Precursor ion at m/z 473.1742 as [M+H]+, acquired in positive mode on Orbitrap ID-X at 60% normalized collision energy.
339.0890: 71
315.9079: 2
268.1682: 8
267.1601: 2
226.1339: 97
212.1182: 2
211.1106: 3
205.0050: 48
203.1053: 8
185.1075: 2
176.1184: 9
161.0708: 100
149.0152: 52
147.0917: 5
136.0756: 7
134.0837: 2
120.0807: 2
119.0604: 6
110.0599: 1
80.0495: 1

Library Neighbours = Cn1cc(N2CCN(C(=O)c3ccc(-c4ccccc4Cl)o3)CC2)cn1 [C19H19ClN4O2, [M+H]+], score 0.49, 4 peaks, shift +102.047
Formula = C27H25ClN4O2
Fragments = 339.0890 C19H16ClN2O2+, 226.1339 C14H16N3+, 149.0152 C9H6Cl+
Class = Benzenoids > Benzene and substituted derivatives > Anilides
Smiles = O=C(c1ccc(-c2ccc(Cl)cc2)o1)N(Cc1ccccn1)c1ccc(N2CCNCC2)cc1
Name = MK2-IN-1
